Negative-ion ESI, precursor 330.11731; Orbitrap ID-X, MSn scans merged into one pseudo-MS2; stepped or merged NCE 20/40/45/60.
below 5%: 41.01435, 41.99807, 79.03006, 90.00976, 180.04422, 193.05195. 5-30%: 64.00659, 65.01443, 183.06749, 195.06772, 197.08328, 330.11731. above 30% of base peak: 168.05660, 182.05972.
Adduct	[M-H]-
Formula	C16H15F2N5O
Fragments	197.08328 C11H9N4-, 182.05972 C10H6N4-, 168.05660 C10H6N3-
Diagnostic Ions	41.99807 = cyanate
Groups	amide, benzene ring, pyrazole
Smiles	Cn1nc(-c2ccccc2)c2c(NC(=O)C3CC3C(F)F)[nH]nc21
